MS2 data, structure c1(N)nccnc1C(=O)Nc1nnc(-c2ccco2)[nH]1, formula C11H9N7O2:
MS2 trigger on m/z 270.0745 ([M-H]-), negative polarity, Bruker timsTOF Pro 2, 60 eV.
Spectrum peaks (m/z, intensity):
105.0326 131 / 119.0364 205 <C5H3N4-> / 121.0531 136 <C5H5N4-> / 121.0552 93 / 147.0307 999 <C6H3N4O-> / 149.0467 107 <C6H5N4O-> / 175.0269 663 <C7H3N4O2->
CCS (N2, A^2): 159.9
